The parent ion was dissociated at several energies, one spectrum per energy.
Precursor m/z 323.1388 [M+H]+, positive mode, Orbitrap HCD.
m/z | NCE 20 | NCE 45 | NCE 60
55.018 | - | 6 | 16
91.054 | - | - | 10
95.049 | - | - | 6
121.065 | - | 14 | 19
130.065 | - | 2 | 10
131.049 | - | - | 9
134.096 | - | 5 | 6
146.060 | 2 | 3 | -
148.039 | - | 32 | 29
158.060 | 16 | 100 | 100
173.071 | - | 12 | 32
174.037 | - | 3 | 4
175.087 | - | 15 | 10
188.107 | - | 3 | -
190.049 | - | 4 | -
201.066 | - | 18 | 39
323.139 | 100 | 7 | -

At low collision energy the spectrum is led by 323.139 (C19H19N2O3+); at high energy, 158.060 (C10H8NO+) takes over.
Peak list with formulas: 201.066 C11H9N2O2+; 175.087 C10H11N2O+; 173.071 C10H9N2O+; 158.060 C10H8NO+; 148.039 C8H6NO2+; 121.065 C8H9O+; 55.018 C3H3O+
What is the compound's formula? C19H18N2O3
Assigned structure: COc1ccccc1CC(=O)NCc1ccc(-c2ccco2)nc1
